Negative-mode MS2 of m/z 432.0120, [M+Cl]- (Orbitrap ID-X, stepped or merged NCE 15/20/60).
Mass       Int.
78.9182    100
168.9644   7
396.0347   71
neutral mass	397.0426
formula	C19H16BrN3O2
fragments	396.0347 C19H15BrN3O2-
smiles	Cn1nc(-c2ccc(NC(=O)Cc3ccc(Br)cc3)cc2)ccc1=O
